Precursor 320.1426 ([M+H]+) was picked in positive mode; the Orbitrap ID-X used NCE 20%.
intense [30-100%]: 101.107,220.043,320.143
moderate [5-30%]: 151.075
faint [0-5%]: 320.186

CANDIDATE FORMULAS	C16H21N3O2S (-0.4 ppm), C13H25ClF3NS (+1.5 ppm), C9H24ClFN5O2P (+4.1 ppm); 23 CHNOPSFCl formulas within 5 ppm
FORMULA	C16H21N3O2S
FRAGMENTS	220.043 C11H10NO2S+, 151.075 C9H11O2+, 101.107 C5H13N2+
GROUPS	amide; lactam; tertiary amine; thioether; benzene ring; piperazine
SMILES	CN1CCN(C(=O)CC2CSc3ccccc3NC2=O)CC1
